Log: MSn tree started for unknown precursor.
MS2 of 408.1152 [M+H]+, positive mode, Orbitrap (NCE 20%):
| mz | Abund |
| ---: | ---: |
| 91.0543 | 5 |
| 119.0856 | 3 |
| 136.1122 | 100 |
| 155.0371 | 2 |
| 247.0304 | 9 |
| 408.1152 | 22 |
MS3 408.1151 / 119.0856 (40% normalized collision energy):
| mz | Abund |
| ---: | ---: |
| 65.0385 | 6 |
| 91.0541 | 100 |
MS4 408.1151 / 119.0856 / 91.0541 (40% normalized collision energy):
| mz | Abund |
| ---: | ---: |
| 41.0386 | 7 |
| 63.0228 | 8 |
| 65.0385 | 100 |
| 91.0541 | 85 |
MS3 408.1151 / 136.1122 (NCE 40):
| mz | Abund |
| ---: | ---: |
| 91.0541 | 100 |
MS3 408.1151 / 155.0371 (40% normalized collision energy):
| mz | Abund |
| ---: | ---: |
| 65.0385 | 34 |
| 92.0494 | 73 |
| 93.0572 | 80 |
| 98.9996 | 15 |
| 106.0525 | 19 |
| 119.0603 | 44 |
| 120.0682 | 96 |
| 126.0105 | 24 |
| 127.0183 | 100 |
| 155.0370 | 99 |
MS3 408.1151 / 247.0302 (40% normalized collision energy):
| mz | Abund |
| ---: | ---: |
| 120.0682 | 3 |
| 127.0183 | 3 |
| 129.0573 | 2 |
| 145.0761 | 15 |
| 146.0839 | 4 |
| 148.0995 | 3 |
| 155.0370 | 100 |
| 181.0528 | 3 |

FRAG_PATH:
C19H23ClN3O3S+, minus C10H12ClN3O3S gives C9H11+, minus C2H4 gives C7H7+
C19H23ClN3O3S+, minus C10H9ClN2O3S gives C9H14N+
C19H23ClN3O3S+, minus C12H15NO3S gives C7H8ClN2+
C19H23ClN3O3S+, minus C10H11NO gives C9H12ClN2O2S+
{"formula": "C19H22ClN3O3S", "smiles": "c1ccc(CCCNC(=O)Nc2ccc(Cl)c(N3CCCS3(=O)=O)c2)cc1"}
